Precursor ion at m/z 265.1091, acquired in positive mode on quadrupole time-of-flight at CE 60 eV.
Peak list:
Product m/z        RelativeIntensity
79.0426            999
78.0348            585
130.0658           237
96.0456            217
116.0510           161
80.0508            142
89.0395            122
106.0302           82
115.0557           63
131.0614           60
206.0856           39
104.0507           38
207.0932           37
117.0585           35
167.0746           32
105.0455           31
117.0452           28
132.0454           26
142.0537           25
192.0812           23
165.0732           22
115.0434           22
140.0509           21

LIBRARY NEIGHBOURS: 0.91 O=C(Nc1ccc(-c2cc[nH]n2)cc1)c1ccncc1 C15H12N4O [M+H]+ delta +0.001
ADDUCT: [M+H]+
NEUTRAL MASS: 264.1011
CANDIDATE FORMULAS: C9H17ClF4N2 (+0.7 ppm), C15H12N4O (+2.7 ppm), C7H16F4N4S (-5.1 ppm), C9H14F2N4O3 (-6.0 ppm), C10H18FN2O3P (-7.9 ppm); 20 CHNOPSFCl formulas within 10 ppm
FORMULA: C15H12N4O
FRAGMENTS: 80.0508 C5H6N+, 79.0426 C5H5N+, 78.0348 C5H4N+
GROUPS: amide, benzene ring, pyridine, pyrazole
SMILES: O=C(Nc1cccc(-c2ccn[nH]2)c1)c1ccncc1
